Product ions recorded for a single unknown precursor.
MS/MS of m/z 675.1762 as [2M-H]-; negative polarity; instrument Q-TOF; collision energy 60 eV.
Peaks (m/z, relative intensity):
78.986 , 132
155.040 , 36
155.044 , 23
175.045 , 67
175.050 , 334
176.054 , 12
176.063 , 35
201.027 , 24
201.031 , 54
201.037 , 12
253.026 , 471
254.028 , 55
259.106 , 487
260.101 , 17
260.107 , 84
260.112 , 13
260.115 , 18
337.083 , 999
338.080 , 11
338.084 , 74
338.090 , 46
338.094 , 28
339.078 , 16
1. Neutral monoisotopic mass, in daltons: 338.0912
2. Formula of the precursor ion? C26H33F6N4O6S2-
3. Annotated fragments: 259.106 C12H14F3N2O-, 78.986 CH3O2S-
4. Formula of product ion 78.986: CH3O2S-
5. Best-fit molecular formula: C13H17F3N2O3S
6. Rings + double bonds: 5
7. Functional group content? amide; aniline nitrogen; sulfonamide; benzene ring; trifluoromethyl
8. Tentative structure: CC(C)CC(=O)Nc1cc(C(F)(F)F)ccc1NS(C)(=O)=O
9. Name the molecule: N-[2-methanesulfonamido-5-(trifluoromethyl)phenyl]-3-methylbutanamide
